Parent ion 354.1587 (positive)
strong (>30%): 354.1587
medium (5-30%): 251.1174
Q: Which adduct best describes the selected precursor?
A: [M+Na]+
Q: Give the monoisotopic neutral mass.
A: 331.1685
Q: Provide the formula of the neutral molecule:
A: C21H21N3O
Q: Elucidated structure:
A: Cc1ccc2nc(C(=O)N3CCCC3)cc(Nc3ccccc3)c2c1
Q: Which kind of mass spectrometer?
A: Orbitrap ID-X
Q: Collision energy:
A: NCE 20
